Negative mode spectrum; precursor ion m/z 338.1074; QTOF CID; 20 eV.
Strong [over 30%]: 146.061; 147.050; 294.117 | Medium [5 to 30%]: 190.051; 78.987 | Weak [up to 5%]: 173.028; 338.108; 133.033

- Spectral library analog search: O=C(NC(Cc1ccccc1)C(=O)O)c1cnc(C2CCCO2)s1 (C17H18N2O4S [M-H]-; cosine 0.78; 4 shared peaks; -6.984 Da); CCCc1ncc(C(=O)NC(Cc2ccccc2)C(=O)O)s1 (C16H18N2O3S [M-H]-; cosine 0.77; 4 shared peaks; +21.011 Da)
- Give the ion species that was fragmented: [M-H]-
- What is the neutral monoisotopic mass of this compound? 339.1140
- Formulas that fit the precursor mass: C16H21NO5S (+1.9 ppm), C14H23F2NO2S2 (+2.5 ppm), C8H17F4N5O5 (-5.6 ppm), C10H21ClF3N3O4 (-7.6 ppm), C11H19F2N5O3S (-8.8 ppm); 65 CHNOPSFCl formulas within 10 ppm
- State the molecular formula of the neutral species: C16H21NO5S
- Count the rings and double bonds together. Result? 7
- Which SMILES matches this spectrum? CC(C(=O)O)c1cccc(NC(=O)CS(=O)(=O)C2CCCC2)c1
